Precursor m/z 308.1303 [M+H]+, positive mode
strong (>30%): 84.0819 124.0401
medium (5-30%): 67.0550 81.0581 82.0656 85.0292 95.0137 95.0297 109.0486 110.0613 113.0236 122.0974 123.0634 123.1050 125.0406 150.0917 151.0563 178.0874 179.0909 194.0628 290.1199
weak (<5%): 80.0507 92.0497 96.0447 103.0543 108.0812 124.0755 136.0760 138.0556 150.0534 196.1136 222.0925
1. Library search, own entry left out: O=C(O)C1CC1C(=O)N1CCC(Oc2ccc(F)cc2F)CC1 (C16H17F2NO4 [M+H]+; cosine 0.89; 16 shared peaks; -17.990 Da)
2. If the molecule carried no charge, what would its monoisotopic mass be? 307.1220
3. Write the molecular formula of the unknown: C16H18FNO4
4. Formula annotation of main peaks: 125.0406 C7H6FO+, 113.0236 C5H5O3+, 84.0819 C5H10N+
5. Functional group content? carboxylic acid, amide, benzene ring, piperidine, aryl fluoride
6. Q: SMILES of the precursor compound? O=C(O)C1CC1C(=O)N1CCC(Oc2ccc(F)cc2)CC1
7. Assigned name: 2-[4-(4-fluorophenoxy)piperidine-1-carbonyl]cyclopropane-1-carboxylic acid
8. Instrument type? Bruker timsTOF Pro 2
9. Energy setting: 40 eV
